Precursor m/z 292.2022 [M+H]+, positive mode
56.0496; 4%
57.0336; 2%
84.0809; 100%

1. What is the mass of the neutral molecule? 291.1947
2. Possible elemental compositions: C16H25N3O2 (+0.8 ppm), C9H25N9S (-1.5 ppm), C13H26FN3O3 (-3.1 ppm), C11H26ClN7 (+3.8 ppm), C14H30NO3P (-4.8 ppm)
3. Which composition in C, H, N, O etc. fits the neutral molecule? C16H25N3O2
4. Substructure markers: 84.0809 = tetrahydropyridinium (piperidine type)
5. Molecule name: 1-[2-(3-cyclohexyl-1,2,4-oxadiazol-5-yl)piperidin-1-yl]propan-1-one
6. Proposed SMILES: C1CCC(c2nc(C3CCCCC3)no2)N(C(=O)CC)C1
7. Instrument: Orbitrap ID-X
8. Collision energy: NCE 60%
